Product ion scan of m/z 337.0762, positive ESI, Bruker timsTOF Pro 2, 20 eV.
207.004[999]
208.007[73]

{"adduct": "[M+H]+", "formula": "C16H17ClN2O2S", "precursor_ion": "C16H18ClN2O2S+", "fragments": "207.004 C11H8ClS+", "smiles": "NC(=O)C1CN(Cc2ccc(-c3cccc(Cl)c3)s2)CCO1", "name": "4-{[5-(3-chlorophenyl)thiophen-2-yl]methyl}morpholine-2-carboxamide"}
